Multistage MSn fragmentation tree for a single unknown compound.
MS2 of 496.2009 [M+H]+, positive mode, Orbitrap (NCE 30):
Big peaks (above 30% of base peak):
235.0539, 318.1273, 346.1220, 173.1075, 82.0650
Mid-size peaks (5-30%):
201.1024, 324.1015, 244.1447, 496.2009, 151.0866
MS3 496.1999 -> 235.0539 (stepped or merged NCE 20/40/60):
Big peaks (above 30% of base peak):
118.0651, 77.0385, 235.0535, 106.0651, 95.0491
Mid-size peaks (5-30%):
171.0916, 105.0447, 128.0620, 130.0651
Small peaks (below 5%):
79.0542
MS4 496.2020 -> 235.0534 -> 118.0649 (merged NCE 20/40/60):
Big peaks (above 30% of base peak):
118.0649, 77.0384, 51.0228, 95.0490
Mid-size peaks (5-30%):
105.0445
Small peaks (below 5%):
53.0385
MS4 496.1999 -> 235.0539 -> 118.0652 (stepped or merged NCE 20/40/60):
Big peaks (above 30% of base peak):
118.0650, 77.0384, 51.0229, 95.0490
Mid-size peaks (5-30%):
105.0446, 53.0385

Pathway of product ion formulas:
C25H30N5O4S+ -(C14H19N3O2)-> C11H11N2O2S+ -(C3H3NO2S)-> C8H8N+
C25H30N5O4S+ -(C14H19N3O2)-> C11H11N2O2S+ -(C3H3NO2S)-> C8H8N+
1. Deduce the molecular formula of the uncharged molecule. C25H29N5O4S
2. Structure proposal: CC(=O)Nc1ccc(NC(=O)C2CCN(S(=O)(=O)c3c(C)nn(-c4ccccc4)c3C)CC2)cc1
3. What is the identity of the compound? 1-[(3,5-DIMETHYL-1-PHENYL-1H-PYRAZOL-4-YL)SULFONYL]-N-(4-ACETAMIDOPHENYL)PIPERIDINE-4-CARBOXAMIDE
